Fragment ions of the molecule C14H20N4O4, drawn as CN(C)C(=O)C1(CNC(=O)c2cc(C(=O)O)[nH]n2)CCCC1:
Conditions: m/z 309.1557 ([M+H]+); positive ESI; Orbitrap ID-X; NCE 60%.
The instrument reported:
BIG PEAKS (over 30%): 157.0244 81.0700 [C6H9+]. MID-SIZE PEAKS (5 to 30%): 139.0140 [C5H3N2O3+] 156.0404 [C5H6N3O3+] 79.0544 [C6H7+] 46.0654 [C2H8N+] 168.0405 [C6H6N3O3+]. SMALL PEAKS (up to 5%): 65.0024 [C4HO+] 92.9973 53.0388 [C4H5+] 98.0966 [C6H12N+].
